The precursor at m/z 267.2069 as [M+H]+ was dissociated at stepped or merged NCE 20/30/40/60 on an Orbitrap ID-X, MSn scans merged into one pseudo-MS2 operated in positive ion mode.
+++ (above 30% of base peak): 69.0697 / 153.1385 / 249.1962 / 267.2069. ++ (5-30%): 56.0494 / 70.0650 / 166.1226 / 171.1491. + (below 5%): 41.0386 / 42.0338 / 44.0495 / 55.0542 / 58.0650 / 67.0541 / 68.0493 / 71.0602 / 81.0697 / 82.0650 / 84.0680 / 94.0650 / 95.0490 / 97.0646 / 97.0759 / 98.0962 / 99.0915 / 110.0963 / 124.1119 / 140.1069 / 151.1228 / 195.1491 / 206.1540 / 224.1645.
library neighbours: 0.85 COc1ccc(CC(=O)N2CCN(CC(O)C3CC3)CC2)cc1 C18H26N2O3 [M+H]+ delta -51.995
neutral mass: 266.1994
formula: C15H26N2O2
fragments: 249.1962 C15H25N2O+; 166.1226 C10H16NO+; 153.1385 C9H17N2+; 70.0650 C4H8N+; 69.0697 C5H9+
rdbe: 4
smiles: O=C(C1CCCC1)N1CCN(CC(O)C2CC2)CC1
